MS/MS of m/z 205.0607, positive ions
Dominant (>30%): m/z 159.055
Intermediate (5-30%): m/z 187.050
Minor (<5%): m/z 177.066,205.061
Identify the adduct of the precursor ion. [M+H]+
Neutral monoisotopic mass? 204.0535
Candidate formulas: C10H8N2O3 (-0.3 ppm), C7H12ClF3O (+2.7 ppm), C6H12F3O2P (+3.5 ppm), C5H9ClN6O (+3.9 ppm); 6 CHNOPSFCl formulas within 5 ppm
Chemical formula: C10H8N2O3
MS2 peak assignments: 187.050 C10H7N2O2+, 177.066 C9H9N2O2+, 159.055 C9H7N2O+
Structure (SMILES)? O=C(O)Cn1ncc2ccccc2c1=O
Which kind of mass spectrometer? Orbitrap ID-X
CE: 20% (normalized)
